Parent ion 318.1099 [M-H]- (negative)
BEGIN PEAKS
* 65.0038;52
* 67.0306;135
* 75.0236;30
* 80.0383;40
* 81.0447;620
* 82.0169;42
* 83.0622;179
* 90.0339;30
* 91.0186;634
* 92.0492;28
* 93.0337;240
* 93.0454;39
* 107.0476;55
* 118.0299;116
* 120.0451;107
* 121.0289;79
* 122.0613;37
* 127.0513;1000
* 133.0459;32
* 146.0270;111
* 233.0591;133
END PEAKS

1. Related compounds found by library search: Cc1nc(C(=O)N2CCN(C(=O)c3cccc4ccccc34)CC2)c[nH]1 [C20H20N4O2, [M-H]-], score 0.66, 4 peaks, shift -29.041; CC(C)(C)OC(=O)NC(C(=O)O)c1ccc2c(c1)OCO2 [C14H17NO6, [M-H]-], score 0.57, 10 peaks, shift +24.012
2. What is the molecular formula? C15H17N3O5
3. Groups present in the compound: amide, benzene ring
4. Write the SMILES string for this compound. CC(C)c1noc(=O)n1CC(=O)NCc1ccc2c(c1)OCO2
5. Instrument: Bruker timsTOF Pro 2
6. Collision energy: 60 eV
7. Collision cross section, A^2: 173.7
